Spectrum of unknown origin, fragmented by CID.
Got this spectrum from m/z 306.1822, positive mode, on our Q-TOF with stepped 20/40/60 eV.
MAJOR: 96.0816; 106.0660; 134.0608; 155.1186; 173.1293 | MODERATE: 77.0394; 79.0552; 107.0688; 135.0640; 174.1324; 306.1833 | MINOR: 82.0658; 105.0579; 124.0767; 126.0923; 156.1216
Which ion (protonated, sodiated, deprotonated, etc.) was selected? [M+H]+
Suggest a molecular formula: C16H23N3O3
Which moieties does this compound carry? amide; alcohol; piperidine
Candidate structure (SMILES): CNC(=O)CC1(O)CCCN(C(=O)c2cc[nH]c2C2CC2)C1
